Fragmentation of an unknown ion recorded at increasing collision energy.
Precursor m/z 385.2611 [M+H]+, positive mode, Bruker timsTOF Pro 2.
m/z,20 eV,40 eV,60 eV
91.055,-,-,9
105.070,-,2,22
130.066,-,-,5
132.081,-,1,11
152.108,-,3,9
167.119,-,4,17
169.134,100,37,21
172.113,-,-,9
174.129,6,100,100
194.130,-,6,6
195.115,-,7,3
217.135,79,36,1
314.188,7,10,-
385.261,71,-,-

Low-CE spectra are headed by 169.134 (C9H17N2O+); high-CE spectra are headed by 174.129 (C12H16N+).
fragments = 217.135 C13H17N2O+, 174.129 C12H16N+, 169.134 C9H17N2O+, 167.119 C9H15N2O+, 132.081 C9H10N+, 105.070 C8H9+
formula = C22H32N4O2
smiles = CN1CCC2(CCN(C(=O)NC(CN3CCCC3)c3ccccc3)CC2)C1=O
